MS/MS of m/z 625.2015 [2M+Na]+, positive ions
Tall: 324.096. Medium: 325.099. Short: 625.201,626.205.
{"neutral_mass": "301.1063", "formula": "C15H15N3O4", "fragments": "324.096 C15H15N3NaO4+", "instrument": "Bruker timsTOF Pro 2", "collision_energy": "20 eV", "ccs": "248.0"}
